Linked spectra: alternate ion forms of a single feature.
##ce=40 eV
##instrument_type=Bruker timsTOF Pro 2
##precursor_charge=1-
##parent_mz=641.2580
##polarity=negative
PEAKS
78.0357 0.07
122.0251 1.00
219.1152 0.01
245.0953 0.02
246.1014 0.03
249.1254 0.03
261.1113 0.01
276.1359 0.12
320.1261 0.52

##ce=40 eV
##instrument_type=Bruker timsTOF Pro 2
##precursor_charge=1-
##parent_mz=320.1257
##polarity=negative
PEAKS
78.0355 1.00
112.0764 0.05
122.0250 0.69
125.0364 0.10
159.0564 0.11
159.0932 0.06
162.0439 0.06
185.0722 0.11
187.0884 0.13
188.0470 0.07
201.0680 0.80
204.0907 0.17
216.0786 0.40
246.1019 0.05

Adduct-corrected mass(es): 321.1326 from 641.2580 as [2M-H]-; 321.1330 from 320.1257 as [M-H]-.
formula	C15H19N3O5
fragments	from the [2M-H]- precursor, 320.1261 C15H18N3O5-, 276.1359 C14H18N3O3-, 249.1254 C13H17N2O3-, 122.0251 C6H4NO2-, 78.0357 C5H4N-
smiles	CNC(=O)C1(COC)CCCN1C(=O)c1ccc(C(=O)O)nc1
